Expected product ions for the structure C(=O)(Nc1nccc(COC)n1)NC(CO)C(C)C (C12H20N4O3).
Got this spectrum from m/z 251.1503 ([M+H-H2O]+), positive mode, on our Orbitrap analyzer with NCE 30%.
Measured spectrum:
|m/e|I(rel)|assignment|
|---|---|---|
|86.096|38|C5H12N+|
|140.081|17|C6H10N3O+|
|165.077|84|C7H9N4O+|
|166.061|23|C7H8N3O2+|
|166.097|10||
|251.150|100|C12H19N4O2+|
